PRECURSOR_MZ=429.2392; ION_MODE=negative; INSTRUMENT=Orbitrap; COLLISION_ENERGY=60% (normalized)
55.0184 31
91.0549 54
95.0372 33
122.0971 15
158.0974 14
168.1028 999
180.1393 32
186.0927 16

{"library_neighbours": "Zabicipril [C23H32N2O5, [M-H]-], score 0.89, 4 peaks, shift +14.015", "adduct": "[M-H]-", "candidate_formulas": "C24H34N2O5 (-0.7 ppm), C19H35ClN6O3 (+1.3 ppm), C13H36ClN10O2P (+3.7 ppm); 44 CHNOPSFCl formulas within 5 ppm", "formula": "C24H34N2O5", "class": "Amino acids, peptides, and analogues", "name": "trandolapril", "smiles": "O=C(C(C)NC(CCc1ccccc1)C(=O)OCC)N1C(C(=O)O)CC2CCCCC21"}
